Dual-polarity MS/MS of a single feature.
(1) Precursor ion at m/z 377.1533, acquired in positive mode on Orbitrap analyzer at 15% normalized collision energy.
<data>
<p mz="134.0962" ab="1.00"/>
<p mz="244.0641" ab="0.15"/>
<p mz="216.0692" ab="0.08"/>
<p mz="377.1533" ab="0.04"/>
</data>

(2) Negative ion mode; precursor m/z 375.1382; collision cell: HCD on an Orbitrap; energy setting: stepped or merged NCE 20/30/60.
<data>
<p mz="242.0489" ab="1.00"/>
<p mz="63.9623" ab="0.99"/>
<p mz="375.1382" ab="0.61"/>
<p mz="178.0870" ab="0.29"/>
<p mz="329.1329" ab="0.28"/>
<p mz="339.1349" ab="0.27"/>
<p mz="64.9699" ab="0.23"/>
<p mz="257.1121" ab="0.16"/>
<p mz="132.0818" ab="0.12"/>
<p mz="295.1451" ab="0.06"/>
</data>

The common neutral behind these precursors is 376.1460 from 377.1533 as [M+H]+; 376.1455 from 375.1382 as [M-H]-.
1. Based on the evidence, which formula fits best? C19H24N2O4S
2. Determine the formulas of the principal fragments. from the [M-H]- precursor, 329.1329 C18H21N2O2S-, 242.0489 C10H12NO4S-, 178.0870 C10H12NO2-, 64.9699 HO2S-, 63.9623 O2S-
3. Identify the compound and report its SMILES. O=C(NCC(=O)N1CCCc2ccccc21)C1CC12CCS(=O)(=O)CC2
